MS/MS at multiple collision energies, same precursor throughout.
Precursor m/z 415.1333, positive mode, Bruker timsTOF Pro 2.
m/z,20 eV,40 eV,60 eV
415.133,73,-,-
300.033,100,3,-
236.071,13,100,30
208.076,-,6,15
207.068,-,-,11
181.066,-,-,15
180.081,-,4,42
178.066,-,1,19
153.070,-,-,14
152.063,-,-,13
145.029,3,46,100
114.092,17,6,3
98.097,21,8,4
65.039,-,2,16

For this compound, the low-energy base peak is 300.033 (C15H10NO4S+) and the high-energy base peak is 145.029 (C9H5O2+).
1. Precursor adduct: [M+H]+
2. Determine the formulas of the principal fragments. 300.033 C15H10NO4S+, 236.071 C15H10NO2+, 208.076 C14H10NO+, 145.029 C9H5O2+, 114.092 C6H12NO+, 98.097 C6H12N+, 65.039 C5H5+
3. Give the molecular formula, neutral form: C21H22N2O5S
4. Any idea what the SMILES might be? CC1CN(S(=O)(=O)c2ccc(NC(=O)c3cc4ccccc4o3)cc2)CC(C)O1
